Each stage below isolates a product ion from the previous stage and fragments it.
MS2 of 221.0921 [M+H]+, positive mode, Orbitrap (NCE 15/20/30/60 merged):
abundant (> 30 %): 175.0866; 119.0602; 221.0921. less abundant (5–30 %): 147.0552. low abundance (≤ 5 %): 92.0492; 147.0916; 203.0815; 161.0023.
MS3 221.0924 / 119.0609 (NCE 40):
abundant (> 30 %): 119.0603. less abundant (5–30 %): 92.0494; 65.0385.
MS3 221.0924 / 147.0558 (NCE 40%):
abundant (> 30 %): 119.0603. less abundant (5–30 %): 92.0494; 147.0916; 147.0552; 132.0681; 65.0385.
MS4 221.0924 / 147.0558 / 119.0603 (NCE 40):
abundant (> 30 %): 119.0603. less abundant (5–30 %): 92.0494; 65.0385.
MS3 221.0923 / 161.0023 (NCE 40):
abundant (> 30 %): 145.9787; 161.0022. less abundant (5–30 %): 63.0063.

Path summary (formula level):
C11H13N2O3+, minus C4H6O3 gives C7H7N2+
C11H13N2O3+, minus C3H6O2 gives C8H7N2O+, minus CO gives C7H7N2+
1. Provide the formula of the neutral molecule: C11H12N2O3
2. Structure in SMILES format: CCn1c(=O)n(CC(=O)O)c2ccccc21
